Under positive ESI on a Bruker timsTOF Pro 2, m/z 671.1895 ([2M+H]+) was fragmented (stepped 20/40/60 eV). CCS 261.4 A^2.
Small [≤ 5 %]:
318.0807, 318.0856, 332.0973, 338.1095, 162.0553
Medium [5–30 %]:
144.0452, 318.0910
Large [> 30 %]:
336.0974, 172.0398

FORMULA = C18H13N3O4
FRAGMENTS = 336.0974 C18H14N3O4+, 172.0398 C10H6NO2+, 144.0452 C9H6NO+
SMILES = O=C1COc2ccc(NC(=O)c3cc4ccccc4c(=O)[nH]3)cc2N1
